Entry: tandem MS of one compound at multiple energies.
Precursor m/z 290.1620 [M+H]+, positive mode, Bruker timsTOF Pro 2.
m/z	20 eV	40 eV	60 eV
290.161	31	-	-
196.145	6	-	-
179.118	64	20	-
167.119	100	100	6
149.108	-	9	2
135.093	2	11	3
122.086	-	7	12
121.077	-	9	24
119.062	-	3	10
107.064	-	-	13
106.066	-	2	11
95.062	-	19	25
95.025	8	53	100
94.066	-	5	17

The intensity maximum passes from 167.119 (C9H15N2O+) at low energy to 95.025 (C4H3N2O+) at high energy.
- MolecularFormula: C14H19N5O2
- Name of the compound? N-{[(2R,3S)-2-(1-methyl-1H-pyrazol-5-yl)oxan-3-yl]methyl}-1H-pyrazole-4-carboxamide
- SMILES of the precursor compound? c1[nH]ncc1C(=O)NCC1CCCOC1c1ccnn1C
